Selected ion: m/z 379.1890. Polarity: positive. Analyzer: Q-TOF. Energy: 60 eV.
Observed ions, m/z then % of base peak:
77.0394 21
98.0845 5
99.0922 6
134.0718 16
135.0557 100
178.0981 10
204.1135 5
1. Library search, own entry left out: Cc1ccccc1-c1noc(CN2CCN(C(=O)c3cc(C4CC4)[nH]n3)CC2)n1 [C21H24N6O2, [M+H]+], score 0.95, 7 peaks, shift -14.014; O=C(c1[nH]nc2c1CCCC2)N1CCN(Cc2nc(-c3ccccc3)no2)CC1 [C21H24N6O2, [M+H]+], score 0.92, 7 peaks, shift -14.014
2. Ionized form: [M+H]+
3. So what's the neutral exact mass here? 378.1804
4. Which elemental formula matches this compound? C20H22N6O2
5. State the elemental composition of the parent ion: C20H23N6O2+
6. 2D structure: O=C(c1cc(C2CC2)[nH]n1)N1CCN(Cc2nc(-c3ccccc3)no2)CC1
